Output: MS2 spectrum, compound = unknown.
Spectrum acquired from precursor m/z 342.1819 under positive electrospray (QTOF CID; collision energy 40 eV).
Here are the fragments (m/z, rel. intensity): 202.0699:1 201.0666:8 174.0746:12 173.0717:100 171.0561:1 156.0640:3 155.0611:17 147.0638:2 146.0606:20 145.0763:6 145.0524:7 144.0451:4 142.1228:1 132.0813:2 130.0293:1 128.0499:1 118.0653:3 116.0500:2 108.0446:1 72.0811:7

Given [M+H]+, one obtains M = 342.1819 - 1.0073 = 341.1746 Da.
Neutral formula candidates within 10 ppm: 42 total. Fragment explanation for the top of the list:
C12H23N9OS 0.0 ppm, 74%
C19H23N3O3 +2.0 ppm, 87%
C12H20FN9O2 +6.5 ppm, 77%
C14H21F2N7O -8.6 ppm, 77%
C17H22F3N3O +9.2 ppm, 75%
On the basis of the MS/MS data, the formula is C19H23N3O3 (+2.0 ppm; 10 rings and double bonds).
Explained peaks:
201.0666 C11H9N2O2+, loss of C8H15NO
173.0717 C10H9N2O+, loss of C9H15NO2
155.0611 C10H7N2+, loss of C9H17NO3
145.0763 C9H9N2+, loss of C10H15NO3
72.0811 C4H10N+, loss of C15H14N2O3
Cleavage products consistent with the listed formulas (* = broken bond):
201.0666 *C(=O)Cc1nn(C)c(=O)c2ccccc12
173.0717 *Cc1nn(C)c(=O)c2ccccc12
72.0811 *CN(*)C1CC1
Best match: n1c(CC(=O)N(CC2CCOC2)C2CC2)c2ccccc2c(=O)n1C [C19H23N3O3]
